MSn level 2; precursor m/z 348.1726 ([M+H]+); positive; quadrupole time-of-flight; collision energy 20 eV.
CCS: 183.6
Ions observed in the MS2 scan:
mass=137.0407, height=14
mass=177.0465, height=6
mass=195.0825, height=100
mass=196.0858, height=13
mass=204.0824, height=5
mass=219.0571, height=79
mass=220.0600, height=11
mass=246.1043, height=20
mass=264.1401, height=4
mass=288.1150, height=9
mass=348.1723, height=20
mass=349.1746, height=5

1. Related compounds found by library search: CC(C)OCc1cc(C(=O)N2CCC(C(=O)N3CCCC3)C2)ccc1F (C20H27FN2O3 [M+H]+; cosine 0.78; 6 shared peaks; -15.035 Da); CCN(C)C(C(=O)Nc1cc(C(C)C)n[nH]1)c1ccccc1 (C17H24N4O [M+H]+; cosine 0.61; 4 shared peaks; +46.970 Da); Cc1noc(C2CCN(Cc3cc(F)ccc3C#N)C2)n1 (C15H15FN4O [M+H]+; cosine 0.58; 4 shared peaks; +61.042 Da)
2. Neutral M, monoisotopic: 347.1645
3. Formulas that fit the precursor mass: C13H26ClN7S (-1.6 ppm), C18H22FN3O3 (+2.3 ppm), C10H26FN5O5S (+4.2 ppm); 51 CHNOPSFCl formulas within 10 ppm
4. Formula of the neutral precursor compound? C18H22FN3O3
5. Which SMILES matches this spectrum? Cc1nc(C2CCCN2C(=O)c2ccc(F)c(COC(C)C)c2)no1
